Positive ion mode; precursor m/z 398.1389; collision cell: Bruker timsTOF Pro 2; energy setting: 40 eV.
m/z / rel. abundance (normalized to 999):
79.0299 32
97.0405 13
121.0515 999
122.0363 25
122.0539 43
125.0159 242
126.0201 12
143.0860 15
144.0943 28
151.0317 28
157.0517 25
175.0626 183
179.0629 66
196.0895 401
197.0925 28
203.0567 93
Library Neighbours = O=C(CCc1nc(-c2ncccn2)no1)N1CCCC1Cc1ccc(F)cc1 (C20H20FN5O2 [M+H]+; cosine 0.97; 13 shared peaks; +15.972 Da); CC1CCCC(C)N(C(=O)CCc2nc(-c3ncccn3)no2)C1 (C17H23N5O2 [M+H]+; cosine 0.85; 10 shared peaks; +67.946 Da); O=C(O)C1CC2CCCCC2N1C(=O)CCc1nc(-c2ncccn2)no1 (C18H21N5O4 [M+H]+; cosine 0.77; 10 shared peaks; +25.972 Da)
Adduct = [M+H]+
Formula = C20H20ClN5O2
Precursor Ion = C20H21ClN5O2+
Diagnostic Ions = 125.0159 = chlorobenzyl
Smiles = O=C(CCc1nc(-c2ncccn2)no1)N1CCCC1Cc1ccccc1Cl
Name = 1-{2-[(2-chlorophenyl)methyl]pyrrolidin-1-yl}-3-[3-(pyrimidin-2-yl)-1,2,4-oxadiazol-5-yl]propan-1-one
